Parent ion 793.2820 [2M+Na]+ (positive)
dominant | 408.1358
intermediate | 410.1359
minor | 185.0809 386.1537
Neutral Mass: 385.1460
Formula: C20H23N3O3S
Instrument: Bruker timsTOF Pro 2
Collision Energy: stepped 20/40/60 eV
Ccs: 280.3
